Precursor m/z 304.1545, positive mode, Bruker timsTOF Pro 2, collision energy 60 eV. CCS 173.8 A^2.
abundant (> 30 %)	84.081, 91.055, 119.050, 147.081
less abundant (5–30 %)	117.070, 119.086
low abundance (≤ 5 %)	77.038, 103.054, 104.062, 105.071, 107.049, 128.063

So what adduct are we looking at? [M+H]+
Elemental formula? C17H21NO4
2D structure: O=C(O)C1CCCCN1C(=O)Cc1ccc2c(c1)CCCO2
